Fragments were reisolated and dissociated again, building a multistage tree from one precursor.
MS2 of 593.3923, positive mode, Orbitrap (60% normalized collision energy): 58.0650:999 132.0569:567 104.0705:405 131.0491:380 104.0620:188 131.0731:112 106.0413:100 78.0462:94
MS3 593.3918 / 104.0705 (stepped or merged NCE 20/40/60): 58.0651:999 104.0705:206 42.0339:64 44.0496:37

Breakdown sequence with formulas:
C31H53N4O7+, minus C27H43N3O5 gives C4H10NO2+
Anyone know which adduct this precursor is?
[M+H]+
Predicted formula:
C31H52N4O7
Molecular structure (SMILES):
C(CC)CCCCCCCCCCC(=O)NC(COC(=O)CN(C)C)C(OC(=O)CN(C)C)c1ccc([N+](=O)[O-])cc1
